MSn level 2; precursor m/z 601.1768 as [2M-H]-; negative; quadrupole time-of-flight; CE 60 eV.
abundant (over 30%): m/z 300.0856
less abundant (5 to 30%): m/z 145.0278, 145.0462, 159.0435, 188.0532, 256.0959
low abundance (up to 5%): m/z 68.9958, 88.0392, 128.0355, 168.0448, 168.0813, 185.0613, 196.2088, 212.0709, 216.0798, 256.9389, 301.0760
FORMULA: C14H14F3NO3
GROUPS: carboxylic acid, amide, benzene ring, trifluoromethyl
NAME: (2S)-2-({2-[2-(trifluoromethyl)phenyl]cyclopropyl}formamido)propanoic acid
SMILES: CC(NC(=O)C1CC1c1ccccc1C(F)(F)F)C(=O)O
